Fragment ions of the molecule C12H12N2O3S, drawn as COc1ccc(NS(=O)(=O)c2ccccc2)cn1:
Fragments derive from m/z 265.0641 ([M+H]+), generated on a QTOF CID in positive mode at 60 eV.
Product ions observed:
81.0458 (44), 82.0299 (63), 109.0406 (100)
Collision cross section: 157.8
